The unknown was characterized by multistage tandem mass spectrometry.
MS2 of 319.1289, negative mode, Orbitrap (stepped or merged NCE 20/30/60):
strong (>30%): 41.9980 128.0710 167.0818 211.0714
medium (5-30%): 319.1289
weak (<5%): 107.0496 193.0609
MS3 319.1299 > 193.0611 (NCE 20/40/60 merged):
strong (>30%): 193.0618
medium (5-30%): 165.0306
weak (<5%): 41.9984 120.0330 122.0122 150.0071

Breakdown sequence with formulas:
C16H19N2O5- -(C7H10O2)-> C9H9N2O3-
adduct: [M-H]-
formula: C16H20N2O5
smiles: C1CCC(C)(C(=O)O)N1C(=O)CNC(=O)OCc1ccccc1
